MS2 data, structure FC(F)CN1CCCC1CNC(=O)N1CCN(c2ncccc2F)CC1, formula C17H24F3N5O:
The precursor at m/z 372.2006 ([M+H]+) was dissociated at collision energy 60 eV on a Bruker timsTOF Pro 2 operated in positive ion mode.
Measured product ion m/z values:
TALL (above 30% of base peak): 120.062, 139.067, 148.094. MEDIUM (5-30%): 92.031, 94.047, 96.025, 146.078, 191.099.
